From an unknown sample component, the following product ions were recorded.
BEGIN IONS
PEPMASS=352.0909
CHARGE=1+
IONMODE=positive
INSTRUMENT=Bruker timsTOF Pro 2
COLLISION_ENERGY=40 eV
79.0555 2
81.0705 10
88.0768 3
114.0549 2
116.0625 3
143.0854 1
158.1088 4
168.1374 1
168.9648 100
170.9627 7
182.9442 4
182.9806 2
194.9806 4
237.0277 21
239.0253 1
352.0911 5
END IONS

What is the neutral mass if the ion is [M+H]+? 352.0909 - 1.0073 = 351.0836 Da.
Allowing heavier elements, C17H22BrNO2 fits at +0.7 ppm (RDBE 7).
Annotated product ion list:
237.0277 C12H14Br+, loss of C5H9NO2
194.9806 C9H8Br+, loss of C8H15NO2
168.9648 C7H6Br+, loss of C10H17NO2
158.1088 C12H14+, loss of C5H9BrNO2
81.0705 C6H9+, loss of C11H14BrNO2
The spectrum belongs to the C17H22BrNO2 compound O=C(N1CC(CO)C1)C1(c2cccc(Br)c2)CCCCC1.
